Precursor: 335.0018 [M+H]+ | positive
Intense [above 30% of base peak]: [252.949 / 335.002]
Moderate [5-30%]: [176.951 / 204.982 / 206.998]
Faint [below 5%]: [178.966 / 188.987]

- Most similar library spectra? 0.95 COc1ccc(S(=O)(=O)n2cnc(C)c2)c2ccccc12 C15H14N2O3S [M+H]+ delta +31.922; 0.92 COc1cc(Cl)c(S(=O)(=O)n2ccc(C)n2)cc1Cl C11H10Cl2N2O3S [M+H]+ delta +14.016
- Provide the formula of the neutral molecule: C12H12Cl2N2O3S
- Exercise: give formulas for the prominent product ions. 252.949 C8H7Cl2O3S+; 188.987 C8H7Cl2O+
- Structure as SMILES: CCOc1cc(Cl)c(S(=O)(=O)n2ccnc2C)cc1Cl
- Instrument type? Orbitrap ID-X
- CE: NCE 20
